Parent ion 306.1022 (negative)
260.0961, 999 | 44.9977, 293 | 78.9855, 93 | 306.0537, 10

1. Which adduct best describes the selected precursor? [M+HCOO]-
2. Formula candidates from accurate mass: C9H13F2N5O2 (+1.0 ppm), C11H19NO4S (+2.0 ppm), C13H21Cl2N (-4.2 ppm); 8 CHNOPSFCl formulas within 5 ppm
3. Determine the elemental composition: C11H19NO4S
4. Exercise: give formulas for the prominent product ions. 260.0961 C11H18NO4S-; 78.9855 CH3O2S-
5. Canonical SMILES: CS(=O)(=O)CC1(C(=O)NC2CCCC2)COC1
6. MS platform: Orbitrap ID-X
7. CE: NCE 20%
